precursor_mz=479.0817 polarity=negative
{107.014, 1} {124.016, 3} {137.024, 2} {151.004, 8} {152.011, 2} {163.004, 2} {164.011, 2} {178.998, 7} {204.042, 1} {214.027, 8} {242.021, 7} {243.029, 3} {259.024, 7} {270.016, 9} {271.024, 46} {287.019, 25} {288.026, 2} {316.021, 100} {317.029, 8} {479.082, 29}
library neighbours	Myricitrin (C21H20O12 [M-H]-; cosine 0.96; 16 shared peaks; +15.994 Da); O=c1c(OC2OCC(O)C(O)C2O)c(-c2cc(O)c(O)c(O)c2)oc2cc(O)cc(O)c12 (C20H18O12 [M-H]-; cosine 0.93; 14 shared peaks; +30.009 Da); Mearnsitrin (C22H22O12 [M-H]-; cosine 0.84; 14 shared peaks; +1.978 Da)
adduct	[M-H]-
candidate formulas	C16H14F2N10O4S (+0.3 ppm), C25H24Cl2F2OS (-0.7 ppm), C19H22ClN6O3PS (-2.2 ppm), C21H20O13 (-2.9 ppm); 243 CHNOPSFCl formulas within 5 ppm
formula	C21H20O13
smiles	O=c1c(OC2OC(CO)C(O)C(O)C2O)c(-c2cc(O)c(O)c(O)c2)oc2cc(O)cc(O)c12
name	myricetin-3-O-hexoside
reported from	Betula pubescens, Betula pendula, Vitis vinifera, among others
instrument	Orbitrap ID-X
collision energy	NCE 20/45/60 merged
